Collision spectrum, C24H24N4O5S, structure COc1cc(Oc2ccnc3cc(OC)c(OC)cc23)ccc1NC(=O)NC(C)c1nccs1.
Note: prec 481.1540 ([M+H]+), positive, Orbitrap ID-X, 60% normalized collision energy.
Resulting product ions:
112.022 100
338.090 82
353.114 71
189.079 71
312.111 30
337.083 22
323.066 11
267.077 10
309.087 8
230.082 8
190.050 7
58.995 6
